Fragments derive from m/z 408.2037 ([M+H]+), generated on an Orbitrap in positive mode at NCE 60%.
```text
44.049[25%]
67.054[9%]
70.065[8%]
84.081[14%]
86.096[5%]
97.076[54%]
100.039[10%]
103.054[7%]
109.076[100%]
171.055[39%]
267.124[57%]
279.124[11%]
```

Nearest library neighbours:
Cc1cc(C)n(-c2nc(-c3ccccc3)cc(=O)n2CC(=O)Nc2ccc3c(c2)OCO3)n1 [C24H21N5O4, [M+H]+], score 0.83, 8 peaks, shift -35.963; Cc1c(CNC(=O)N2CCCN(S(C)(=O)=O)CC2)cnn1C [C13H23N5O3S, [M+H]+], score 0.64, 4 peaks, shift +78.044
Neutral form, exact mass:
407.1957
Anyone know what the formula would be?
C22H25N5O3
Assign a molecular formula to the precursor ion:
C22H26N5O3+
Give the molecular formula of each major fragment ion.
267.124 C15H15N4O+, 171.055 C10H7N2O+, 97.076 C5H9N2+, 84.081 C5H10N+, 44.049 C2H6N+
RDBE:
13
Report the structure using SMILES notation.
Cc1cc(C)n(-c2nc(-c3ccccc3)cc(=O)n2CC(=O)NCC2CCCO2)n1
